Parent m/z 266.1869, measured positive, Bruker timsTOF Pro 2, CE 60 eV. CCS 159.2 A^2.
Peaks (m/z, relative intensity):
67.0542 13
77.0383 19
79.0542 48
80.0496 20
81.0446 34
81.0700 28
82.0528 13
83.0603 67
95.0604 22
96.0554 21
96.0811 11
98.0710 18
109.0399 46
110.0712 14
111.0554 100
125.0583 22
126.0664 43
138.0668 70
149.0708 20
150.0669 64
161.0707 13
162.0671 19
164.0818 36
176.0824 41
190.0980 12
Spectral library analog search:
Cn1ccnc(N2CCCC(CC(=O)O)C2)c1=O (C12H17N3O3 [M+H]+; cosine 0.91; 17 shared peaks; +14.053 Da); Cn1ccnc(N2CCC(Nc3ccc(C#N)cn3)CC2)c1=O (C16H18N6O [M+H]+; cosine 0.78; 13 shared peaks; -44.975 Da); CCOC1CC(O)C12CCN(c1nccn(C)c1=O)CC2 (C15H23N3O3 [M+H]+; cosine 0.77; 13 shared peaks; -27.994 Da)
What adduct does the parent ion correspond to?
[M+H]+
Which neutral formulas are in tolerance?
C7H23N9S (-0.3 ppm), C14H23N3O2 (+2.2 ppm), C12H28NO3P (-4.0 ppm), C9H24ClN7 (+5.5 ppm), C7H20FN9O (+8.1 ppm); 7 CHNOPSFCl formulas within 10 ppm
Suggest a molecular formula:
C14H23N3O2
Product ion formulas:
150.0669 C7H8N3O+, 138.0668 C6H8N3O+, 111.0554 C5H7N2O+, 83.0603 C4H7N2+, 79.0542 C6H7+
Deduced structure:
CC(C)C1(CO)CCCN(c2nccn(C)c2=O)C1
Name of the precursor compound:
3-[3-(hydroxymethyl)-3-(propan-2-yl)piperidin-1-yl]-1-methyl-1,2-dihydropyrazin-2-one
